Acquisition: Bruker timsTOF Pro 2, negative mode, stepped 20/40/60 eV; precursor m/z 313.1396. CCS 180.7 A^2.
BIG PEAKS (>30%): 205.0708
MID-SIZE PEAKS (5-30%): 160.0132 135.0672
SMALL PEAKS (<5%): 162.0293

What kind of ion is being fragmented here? [M-H]-. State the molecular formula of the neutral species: C13H17F3N6. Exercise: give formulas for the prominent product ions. 205.0708 C7H8F3N4-, 160.0132 C5HF3N3-, 135.0672 C6H7N4-. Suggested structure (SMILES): Cc1nc(CNc2nc(N(C)C)cc(C(F)(F)F)n2)[nH]c1C.
